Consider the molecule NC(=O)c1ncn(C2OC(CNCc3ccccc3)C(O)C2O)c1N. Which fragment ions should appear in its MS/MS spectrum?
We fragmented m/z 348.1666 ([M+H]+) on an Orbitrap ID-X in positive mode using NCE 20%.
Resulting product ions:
<pre>
Mz 222.1127 Int 100 (C12H16NO3+)
Mz 91.0540 Int 12 (C7H7+)
Mz 120.0805 Int 12 (C8H10N+)
Mz 127.0612 Int 10 (C4H7N4O+)
Mz 186.0915 Int 3 (C12H12NO+)
Mz 204.1020 Int 3 (C12H14NO2+)
Mz 193.0721 Int 3 (C8H9N4O2+)
</pre>
